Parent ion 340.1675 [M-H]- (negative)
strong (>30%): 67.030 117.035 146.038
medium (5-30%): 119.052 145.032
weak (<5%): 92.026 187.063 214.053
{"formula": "C19H23N3O3", "groups": "amide; benzene ring; pyrazole", "smiles": "CCCOc1ccc2c(c1)OCC(C(=O)NC(C)Cn1cccn1)=C2", "instrument": "Bruker timsTOF Pro 2", "collision_energy": "60 eV", "ccs": "194.2"}
